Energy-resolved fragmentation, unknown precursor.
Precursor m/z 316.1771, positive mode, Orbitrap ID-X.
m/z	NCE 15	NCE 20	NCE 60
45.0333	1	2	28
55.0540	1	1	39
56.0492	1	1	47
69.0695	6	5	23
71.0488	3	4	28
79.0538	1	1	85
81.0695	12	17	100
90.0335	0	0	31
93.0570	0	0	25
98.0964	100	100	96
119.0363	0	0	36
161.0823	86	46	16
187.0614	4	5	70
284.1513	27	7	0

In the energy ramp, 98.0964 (C6H12N+) starts as the base peak and 81.0695 (C6H9+) ends as it.
Question: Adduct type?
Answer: [M+H]+
Question: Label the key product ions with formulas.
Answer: 284.1513 C15H18N5O+; 187.0614 C9H7N4O+; 161.0823 C8H9N4+; 98.0964 C6H12N+; 93.0570 C6H7N+; 90.0335 C6H4N+; 81.0695 C6H9+; 79.0538 C6H7+
Question: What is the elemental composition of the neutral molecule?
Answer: C16H21N5O2
Question: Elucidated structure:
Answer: COCCC1(CNC(=O)Nc2cccc(-n3ccnn3)c2)CC1
